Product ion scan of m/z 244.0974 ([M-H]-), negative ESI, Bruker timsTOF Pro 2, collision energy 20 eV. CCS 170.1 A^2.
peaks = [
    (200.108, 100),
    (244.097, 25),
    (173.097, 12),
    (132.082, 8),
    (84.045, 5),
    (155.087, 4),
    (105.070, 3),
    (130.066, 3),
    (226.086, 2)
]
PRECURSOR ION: C14H14NO3-
FORMULA: C14H15NO3
GROUPS: carboxylic acid; amide; benzene ring
SMILES: c12ccccc1C(CNC(=O)C1CC1C(=O)O)C2
